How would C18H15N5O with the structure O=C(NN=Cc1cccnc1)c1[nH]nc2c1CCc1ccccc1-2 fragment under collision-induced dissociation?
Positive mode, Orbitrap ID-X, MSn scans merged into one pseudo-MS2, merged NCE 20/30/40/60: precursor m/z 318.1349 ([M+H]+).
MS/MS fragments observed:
Dominant (over 30%) at m/z 115.0541	122.0710 [C6H8N3+]	197.0709 [C12H9N2O+]	215.0815	318.1350 [C18H16N5O+].
Intermediate (5 to 30%) at m/z 79.0415 [C5H5N+]	89.0384 [C7H5+]	105.0445 [C6H5N2+]	116.0494	140.0494 [C10H6N+]	142.0650.
Minor (up to 5%) at m/z 168.0682 [C11H8N2+].
